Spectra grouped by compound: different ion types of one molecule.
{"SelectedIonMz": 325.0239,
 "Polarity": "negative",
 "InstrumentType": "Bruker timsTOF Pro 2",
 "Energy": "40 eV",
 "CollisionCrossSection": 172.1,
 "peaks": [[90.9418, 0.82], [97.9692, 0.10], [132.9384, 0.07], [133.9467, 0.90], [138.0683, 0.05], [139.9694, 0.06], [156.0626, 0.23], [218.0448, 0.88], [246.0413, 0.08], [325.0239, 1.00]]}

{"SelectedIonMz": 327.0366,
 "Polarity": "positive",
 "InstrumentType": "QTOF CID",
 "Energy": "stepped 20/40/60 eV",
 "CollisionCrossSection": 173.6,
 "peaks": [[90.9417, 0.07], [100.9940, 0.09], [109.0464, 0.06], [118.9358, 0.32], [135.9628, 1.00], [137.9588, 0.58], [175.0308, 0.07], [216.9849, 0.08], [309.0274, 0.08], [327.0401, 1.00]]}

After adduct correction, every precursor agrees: 326.0312 from 325.0239 as [M-H]-; 326.0293 from 327.0366 as [M+H]+.
What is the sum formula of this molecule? C11H13ClF2N2O3S. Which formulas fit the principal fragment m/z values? from the [M+H]+ precursor, 309.0274 C11H12ClF2N2O2S+; 118.9358 C3ClOS+; 109.0464 C4H7F2O+. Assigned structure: O=C(NCC1(O)CCC(F)(F)CC1)c1snc(O)c1Cl.
